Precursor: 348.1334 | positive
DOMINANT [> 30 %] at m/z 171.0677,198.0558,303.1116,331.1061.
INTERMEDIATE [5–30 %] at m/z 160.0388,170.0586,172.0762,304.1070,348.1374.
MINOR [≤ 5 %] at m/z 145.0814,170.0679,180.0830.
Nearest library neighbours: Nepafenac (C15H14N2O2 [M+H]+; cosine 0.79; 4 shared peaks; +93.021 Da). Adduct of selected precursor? [M+H]+. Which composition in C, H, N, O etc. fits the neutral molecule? C20H17N3O3. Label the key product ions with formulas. 331.1061 C20H15N2O3+; 304.1070 C18H14N3O2+; 303.1116 C19H15N2O2+; 198.0558 C12H8NO2+; 172.0762 C11H10NO+; 171.0677 C11H9NO+; 170.0586 C11H8NO+; 160.0388 C9H6NO2+. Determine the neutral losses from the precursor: H3N (ammonia) to 331.1061; CH3NO (formamide (or NH3 + CO)) to 303.1116. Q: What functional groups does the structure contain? amide; benzene ring; pyridine. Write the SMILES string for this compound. Cc1c(NC(=O)c2cccc(Oc3ccncc3)c2)cccc1C(N)=O. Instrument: Bruker timsTOF Pro 2. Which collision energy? 40 eV. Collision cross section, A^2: 178.1.
